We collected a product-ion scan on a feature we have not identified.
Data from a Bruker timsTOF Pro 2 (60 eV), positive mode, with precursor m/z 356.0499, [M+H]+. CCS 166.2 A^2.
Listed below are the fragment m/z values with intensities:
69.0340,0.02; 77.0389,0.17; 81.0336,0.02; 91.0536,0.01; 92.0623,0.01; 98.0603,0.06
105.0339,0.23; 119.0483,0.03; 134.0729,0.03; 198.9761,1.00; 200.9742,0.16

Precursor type [M+H]+; M(neutral) = 356.0499 - 1.0073 = 355.0426 Da.
Elemental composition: C15H18BrNO4, +2.0 ppm, RDBE 7.
Product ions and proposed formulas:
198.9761 C8H8BrO+, loss of C7H11NO3
105.0339 C7H5O+, loss of C8H14BrNO3
98.0603 C5H8NO+, loss of C10H11BrO3
77.0389 C6H5+, loss of C9H14BrNO4; phenyl
Cleavage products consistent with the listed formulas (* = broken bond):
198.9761 *Cc1ccc(OC)c(Br)c1
105.0339 *c1ccc(OC)c(*)c1
Verdict: COc1ccc(CCC(=O)NCC2(C(=O)O)CC2)cc1Br (formula C15H18BrNO4).
